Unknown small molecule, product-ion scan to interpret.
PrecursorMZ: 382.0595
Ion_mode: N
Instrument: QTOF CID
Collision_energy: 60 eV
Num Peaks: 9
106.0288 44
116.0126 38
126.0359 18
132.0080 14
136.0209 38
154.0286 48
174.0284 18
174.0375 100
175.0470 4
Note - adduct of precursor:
[M+Cl]-
Exact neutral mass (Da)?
347.0893
What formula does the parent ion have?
C14H13ClF4N3O3-
What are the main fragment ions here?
174.0375 C7H6F2NO2-; 136.0209 C7H3FNO-; 106.0288 C6H4NO-
Which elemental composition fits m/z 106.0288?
C6H4NO-
Neutral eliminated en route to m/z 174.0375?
C7H7ClF2N2O
What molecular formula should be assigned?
C14H13F4N3O3
Rings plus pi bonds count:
8
Detected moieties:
amide; benzene ring; imidazole
Putative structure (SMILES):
CC(C(=O)Nc1ccc(OC(F)F)cc1OC(F)F)n1ccnc1
